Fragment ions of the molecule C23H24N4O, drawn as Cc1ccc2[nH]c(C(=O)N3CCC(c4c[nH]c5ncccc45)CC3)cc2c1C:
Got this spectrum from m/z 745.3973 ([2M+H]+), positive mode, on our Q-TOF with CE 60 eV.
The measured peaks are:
172.0742,22 [C11H10NO+] 183.0918,5 [C12H11N2+] 200.0802,23 [C11H10N3O+] 202.1340,100 [C12H16N3+] 228.1145,61 [C13H14N3O+] 373.2032,17 [C23H25N4O+]
CCS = 262.7
